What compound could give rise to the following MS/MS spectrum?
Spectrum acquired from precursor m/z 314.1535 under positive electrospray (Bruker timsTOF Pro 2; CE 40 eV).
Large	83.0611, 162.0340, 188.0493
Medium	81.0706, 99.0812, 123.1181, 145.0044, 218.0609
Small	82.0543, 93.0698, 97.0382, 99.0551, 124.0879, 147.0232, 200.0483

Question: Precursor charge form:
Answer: [M+H]+
Question: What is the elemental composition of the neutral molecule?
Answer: C14H23N3O3S
Question: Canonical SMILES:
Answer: n1(C)nccc1S(=O)(=O)NC1CCOC2(CCCCC2)C1
